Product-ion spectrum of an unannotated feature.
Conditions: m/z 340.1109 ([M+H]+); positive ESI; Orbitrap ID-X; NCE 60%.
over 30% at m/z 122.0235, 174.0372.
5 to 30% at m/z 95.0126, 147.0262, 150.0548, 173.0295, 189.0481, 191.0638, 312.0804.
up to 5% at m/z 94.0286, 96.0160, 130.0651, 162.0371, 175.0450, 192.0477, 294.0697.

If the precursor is [M+H]+, then M = 340.1109 - 1.0073 = 339.1036 Da.
Of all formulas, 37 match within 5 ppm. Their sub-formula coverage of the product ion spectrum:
C10H13N9O5 -1.0 ppm, 99%
C18H17N3O2S -1.5 ppm, 99%
C9H19FN7O2PS -1.9 ppm, 100%
C18H17N3O2S or C9H19FN7O2PS? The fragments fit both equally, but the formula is C18H17N3O2S (-1.5 ppm, RDBE 12).
Reading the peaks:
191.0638 C10H11N2S+, loss of C8H7NO2
174.0372 C10H8NS+, loss of C8H10N2O2
173.0295 C10H7NS+, loss of C8H11N2O2
150.0548 C8H8NO2+, loss of C10H10N2S
122.0235 C6H4NO2+, loss of C12H14N2S
Possible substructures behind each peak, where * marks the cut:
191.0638 *NCc1cncc(-c2cccs2)c1
174.0372 *Cc1cncc(-c2cccs2)c1
173.0295 *Cc1cncc(-c2cccs2)c1
150.0548 *C(=O)c1ccc(OCC)nc1
Structure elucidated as CCOc1ccc(C(=O)NCc2cncc(-c3cccs3)c2)cn1; its formula is C18H17N3O2S.
Isomers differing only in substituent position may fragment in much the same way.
